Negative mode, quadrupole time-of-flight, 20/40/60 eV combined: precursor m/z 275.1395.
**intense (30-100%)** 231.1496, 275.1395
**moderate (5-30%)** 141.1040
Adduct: [M-H]-
Formula: C15H20N2O3
Rdbe: 7
Groups: carboxylic acid; amide; tertiary amine; benzene ring; piperidine
Smiles: Cc1ccc(NC(=O)C2CCCCN2C)cc1C(=O)O
